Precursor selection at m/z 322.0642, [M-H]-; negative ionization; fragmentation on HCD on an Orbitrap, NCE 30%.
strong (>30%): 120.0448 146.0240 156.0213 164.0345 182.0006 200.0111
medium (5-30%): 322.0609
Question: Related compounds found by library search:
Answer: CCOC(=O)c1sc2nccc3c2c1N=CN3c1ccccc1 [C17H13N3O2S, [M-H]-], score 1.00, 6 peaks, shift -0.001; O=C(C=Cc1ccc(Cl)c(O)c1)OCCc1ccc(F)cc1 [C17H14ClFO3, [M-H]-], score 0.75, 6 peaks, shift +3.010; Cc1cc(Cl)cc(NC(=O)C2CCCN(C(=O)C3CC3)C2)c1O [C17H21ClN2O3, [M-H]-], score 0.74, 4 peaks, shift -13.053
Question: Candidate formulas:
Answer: C15H15FNO4P (-2.5 ppm), C17H10FN3O3 (+2.7 ppm), C16H15ClFNO3 (-3.0 ppm), C9H20ClFNO6P (+4.3 ppm); 36 CHNOPSFCl formulas within 5 ppm
Question: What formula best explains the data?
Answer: C16H15ClFNO3
Question: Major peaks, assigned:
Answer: 182.0006 C8H5ClNO2-, 164.0345 C8H6NO3-, 156.0213 C7H7ClNO-, 146.0240 C8H4NO2-, 120.0448 C7H6NO-
Question: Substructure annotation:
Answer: phenol; carbamate; benzene ring; aryl fluoride; aryl chloride
Question: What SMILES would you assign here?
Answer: O=C(NCc1ccc(Cl)c(O)c1)OCCc1ccc(F)cc1
Question: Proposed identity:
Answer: 4-FLUOROPHENETHYL 4-CHLORO-3-HYDROXYBENZYLCARBAMATE
